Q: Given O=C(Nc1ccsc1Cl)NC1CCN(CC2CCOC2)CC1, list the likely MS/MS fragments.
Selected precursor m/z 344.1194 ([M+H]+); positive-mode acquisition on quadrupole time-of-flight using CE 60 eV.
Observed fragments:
98.097 100
139.087 27
70.066 23
99.014 17
96.081 11
131.967 10
82.066 7
133.983 7
CCS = 181.1
